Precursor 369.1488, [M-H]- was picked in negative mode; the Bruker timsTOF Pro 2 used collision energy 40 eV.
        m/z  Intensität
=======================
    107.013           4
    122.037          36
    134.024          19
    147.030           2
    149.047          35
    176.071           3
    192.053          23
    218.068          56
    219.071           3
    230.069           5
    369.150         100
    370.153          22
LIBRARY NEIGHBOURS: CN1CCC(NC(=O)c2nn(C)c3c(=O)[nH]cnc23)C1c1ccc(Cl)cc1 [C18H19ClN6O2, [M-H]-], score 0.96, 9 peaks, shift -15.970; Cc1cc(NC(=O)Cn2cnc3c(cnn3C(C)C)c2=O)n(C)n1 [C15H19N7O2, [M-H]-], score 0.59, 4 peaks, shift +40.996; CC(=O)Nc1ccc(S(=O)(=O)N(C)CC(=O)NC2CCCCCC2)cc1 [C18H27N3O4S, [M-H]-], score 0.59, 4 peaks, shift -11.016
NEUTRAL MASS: 370.1554
CANDIDATE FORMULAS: C20H31ClS2 (+1.4 ppm), C17H23F5O3 (-1.8 ppm), C18H19FN6O2 (+2.0 ppm), C11H27N6O4PS (+2.3 ppm), C19H28Cl2N2O (-4.8 ppm); 83 CHNOPSFCl formulas within 10 ppm
FORMULA: C18H19FN6O2
PRECURSOR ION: C18H18FN6O2-
FRAGMENTS: 230.069 C10H8N5O2-; 218.068 C9H8N5O2-; 192.053 C7H6N5O2-; 149.047 C6H5N4O-
SMILES: CN1CCC(NC(=O)c2nn(C)c3c(=O)[nH]cnc23)C1c1ccc(F)cc1
